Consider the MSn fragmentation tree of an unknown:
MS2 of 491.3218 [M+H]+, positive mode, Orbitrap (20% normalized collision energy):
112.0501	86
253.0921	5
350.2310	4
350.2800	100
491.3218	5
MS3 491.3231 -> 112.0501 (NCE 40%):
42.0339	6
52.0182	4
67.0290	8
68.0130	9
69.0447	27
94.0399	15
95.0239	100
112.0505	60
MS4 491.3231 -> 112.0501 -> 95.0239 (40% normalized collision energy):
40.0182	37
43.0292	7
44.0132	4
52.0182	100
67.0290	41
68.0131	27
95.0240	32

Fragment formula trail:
C26H43N4O5+ -(C22H37NO4)-> C4H6N3O+ -(H3N)-> C4H3N2O+
FORMULA	C26H42N4O5
CLASS	Nucleosides, nucleotides, and analogues > Pyrimidine nucleosides > Pyrimidine 2-deoxyribonucleosides
SMILES	CCCCCCCCCCCCCCCC(=O)Nc1ccn(C2OC(CO)C(O)C2C#N)c(=O)n1
NAME	Sapacitabine
